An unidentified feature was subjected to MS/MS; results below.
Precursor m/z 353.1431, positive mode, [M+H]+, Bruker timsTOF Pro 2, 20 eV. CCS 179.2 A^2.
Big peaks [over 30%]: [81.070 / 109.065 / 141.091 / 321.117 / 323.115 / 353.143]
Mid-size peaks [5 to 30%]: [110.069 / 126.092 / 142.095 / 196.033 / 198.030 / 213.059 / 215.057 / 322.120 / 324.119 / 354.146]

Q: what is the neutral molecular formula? C18H22ClFN2O2. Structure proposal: COC1CCCC(C(=O)NCCc2c[nH]c3cc(F)c(Cl)cc23)C1.
